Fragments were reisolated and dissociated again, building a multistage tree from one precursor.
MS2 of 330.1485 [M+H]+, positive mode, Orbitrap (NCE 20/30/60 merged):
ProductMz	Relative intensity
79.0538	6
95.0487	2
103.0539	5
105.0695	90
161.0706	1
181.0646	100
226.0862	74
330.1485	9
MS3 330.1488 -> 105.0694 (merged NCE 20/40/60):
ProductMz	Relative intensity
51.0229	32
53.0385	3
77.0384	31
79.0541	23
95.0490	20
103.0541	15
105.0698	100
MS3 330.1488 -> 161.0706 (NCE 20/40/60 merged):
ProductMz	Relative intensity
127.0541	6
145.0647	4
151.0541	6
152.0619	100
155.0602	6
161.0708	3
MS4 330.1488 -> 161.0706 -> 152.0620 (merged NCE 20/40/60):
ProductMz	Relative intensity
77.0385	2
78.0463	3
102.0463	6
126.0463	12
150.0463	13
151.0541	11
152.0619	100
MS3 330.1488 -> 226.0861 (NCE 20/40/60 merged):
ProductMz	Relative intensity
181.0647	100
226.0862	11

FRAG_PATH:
C22H20NO2+ -(C14H11NO2)-> C8H9+
C22H20NO2+ -(C8H8)-> C14H12NO2+
{"formula": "C22H19NO2", "name": "N-(1-phenylethyl)-9H-xanthene-9-carboxamide", "smiles": "CC(NC(=O)C1c2ccccc2Oc2ccccc21)c1ccccc1"}
